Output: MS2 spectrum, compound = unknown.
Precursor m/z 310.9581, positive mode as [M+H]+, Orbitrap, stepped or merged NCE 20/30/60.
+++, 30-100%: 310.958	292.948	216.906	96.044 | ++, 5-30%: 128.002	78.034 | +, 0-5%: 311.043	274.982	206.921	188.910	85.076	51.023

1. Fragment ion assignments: 292.948 C12H7BrClN2+; 216.906 C7H3BrClO+; 78.034 C5H4N+
2. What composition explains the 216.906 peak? C7H3BrClO+
3. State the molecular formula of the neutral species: C12H8BrClN2O
4. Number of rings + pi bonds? 9
5. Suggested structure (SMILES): c1ccnc(NC(=O)c2cc(Br)ccc2Cl)c1
